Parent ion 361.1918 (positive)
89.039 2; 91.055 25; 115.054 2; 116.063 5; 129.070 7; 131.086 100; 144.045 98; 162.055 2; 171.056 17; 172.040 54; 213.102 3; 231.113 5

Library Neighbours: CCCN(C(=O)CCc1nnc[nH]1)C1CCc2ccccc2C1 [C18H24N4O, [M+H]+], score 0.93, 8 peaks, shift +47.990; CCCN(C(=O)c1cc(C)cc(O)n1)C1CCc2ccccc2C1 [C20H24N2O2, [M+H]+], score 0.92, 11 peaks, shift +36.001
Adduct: [M+H]+
Candidate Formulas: C16H24N8S (+0.2 ppm), C23H24N2O2 (+2.1 ppm), C21H29O3P (-2.5 ppm); 58 CHNOPSFCl formulas within 10 ppm
Formula: C23H24N2O2
Precursor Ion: C23H25N2O2+
Fragments: 172.040 C10H6NO2+, 144.045 C9H6NO+, 131.086 C10H11+
Diagnostic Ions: 91.055 = benzyl/tropylium
Smiles: CCCN(C(=O)c1cc2ccccc2c(=O)[nH]1)C1CCc2ccccc2C1
Instrument: Bruker timsTOF Pro 2
Collision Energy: 40 eV
Ccs: 186.0
